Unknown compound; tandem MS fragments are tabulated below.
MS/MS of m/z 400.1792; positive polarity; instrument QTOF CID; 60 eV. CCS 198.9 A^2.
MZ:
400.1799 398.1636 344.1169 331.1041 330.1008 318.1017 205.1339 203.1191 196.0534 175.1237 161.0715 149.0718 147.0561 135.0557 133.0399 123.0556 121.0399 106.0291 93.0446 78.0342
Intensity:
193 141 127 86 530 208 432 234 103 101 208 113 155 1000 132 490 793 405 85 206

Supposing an [M+H]+ ion, M works out to 400.1792 - 1.0073 = 399.1719 Da.
Elemental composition C22H26ClN3O2 (+1.4 ppm, RDBE 11), picked from 88 formulas within 10 ppm.
Which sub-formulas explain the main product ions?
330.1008 C17H17ClN3O2+, loss of C5H10
205.1339 C12H17N2O+, loss of C10H10ClNO
161.0715 C9H9N2O+, loss of C13H18ClNO
135.0557 C7H7N2O+, loss of C15H20ClNO
121.0399 C6H5N2O+, loss of C16H22ClNO
106.0291 C6H4NO+, loss of C16H23ClN2O
78.0342 C5H4N+, loss of C17H23ClN2O2
Name: 1-{5-[2-(2-chlorophenyl)morpholine-4-carbonyl]pyridin-2-yl}azepane; Formula: C22H26ClN3O2; SMILES: O=C(c1ccc(N2CCCCCC2)nc1)N1CCOC(c2ccccc2Cl)C1
